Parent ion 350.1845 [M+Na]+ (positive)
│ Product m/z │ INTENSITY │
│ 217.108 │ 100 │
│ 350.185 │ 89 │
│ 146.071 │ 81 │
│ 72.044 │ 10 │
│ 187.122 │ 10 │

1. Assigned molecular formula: C19H25N3O2
2. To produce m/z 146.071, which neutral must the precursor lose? C11H17NaO2
3. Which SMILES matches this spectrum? COCc1c(C(=O)N2CC(C)CC(C)C2)cnn1-c1ccccc1
4. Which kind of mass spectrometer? Orbitrap ID-X
5. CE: 30% (normalized)
